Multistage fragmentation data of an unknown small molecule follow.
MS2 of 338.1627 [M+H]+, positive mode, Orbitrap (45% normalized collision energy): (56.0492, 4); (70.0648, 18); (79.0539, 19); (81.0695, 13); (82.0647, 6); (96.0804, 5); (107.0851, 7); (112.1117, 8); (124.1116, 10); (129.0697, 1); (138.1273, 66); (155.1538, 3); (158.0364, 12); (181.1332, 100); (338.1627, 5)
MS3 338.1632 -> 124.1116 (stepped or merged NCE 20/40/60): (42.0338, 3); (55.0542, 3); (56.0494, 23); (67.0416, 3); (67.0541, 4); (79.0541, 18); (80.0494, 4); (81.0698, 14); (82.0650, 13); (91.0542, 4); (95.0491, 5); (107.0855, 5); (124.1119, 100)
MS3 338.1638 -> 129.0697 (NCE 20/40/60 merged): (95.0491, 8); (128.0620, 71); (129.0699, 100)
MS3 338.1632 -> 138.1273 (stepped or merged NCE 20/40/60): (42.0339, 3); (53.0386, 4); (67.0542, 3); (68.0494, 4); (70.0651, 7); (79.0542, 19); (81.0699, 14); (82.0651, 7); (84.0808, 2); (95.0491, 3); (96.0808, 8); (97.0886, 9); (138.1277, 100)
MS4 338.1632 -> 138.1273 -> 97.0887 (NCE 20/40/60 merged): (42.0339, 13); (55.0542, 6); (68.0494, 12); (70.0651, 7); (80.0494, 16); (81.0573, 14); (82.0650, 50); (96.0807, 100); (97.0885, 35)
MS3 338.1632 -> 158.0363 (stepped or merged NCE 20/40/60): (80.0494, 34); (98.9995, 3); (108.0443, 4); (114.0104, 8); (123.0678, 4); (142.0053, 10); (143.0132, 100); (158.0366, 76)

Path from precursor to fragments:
C17H25ClN3O2+ -(C9H11ClN2O2)-> C8H14N+
C17H25ClN3O2+ -(C8H9ClN2O2)-> C9H16N+ -(C3H5)-> C6H11N+
C17H25ClN3O2+ -(C10H16N2O)-> C7H9ClNO+
formula	C17H24ClN3O2
smiles	COc1ccc(Cl)cc1NC(=O)NC1CC2CCCC(C1)N2C
